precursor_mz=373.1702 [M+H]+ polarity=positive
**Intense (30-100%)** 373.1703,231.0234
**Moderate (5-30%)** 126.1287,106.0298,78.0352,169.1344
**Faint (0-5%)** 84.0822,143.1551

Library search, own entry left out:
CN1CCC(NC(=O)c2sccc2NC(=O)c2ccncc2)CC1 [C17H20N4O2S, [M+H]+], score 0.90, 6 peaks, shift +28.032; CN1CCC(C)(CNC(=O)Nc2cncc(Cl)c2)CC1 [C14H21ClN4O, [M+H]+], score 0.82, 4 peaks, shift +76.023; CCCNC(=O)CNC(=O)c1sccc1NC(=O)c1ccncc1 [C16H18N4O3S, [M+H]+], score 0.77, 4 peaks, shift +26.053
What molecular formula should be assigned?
C19H24N4O2S
Determine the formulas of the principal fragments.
169.1344 C9H17N2O+; 126.1287 C8H16N+; 106.0298 C6H4NO+; 84.0822 C5H10N+; 78.0352 C5H4N+
Indicative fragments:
84.0822 = tetrahydropyridinium (piperidine type)
Which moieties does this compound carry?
amide, tertiary amine, pyridine, piperidine, thiophene
Inferred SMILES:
c1cnccc1C(=O)Nc1ccsc1C(=O)NC1CCN(C(C)C)CC1
What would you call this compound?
N-(2-{[1-(propan-2-yl)piperidin-4-yl]carbamoyl}thiophen-3-yl)pyridine-4-carboxamide
Instrument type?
Bruker timsTOF Pro 2
CE:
20/40/60 eV combined
Collision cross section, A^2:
188.1
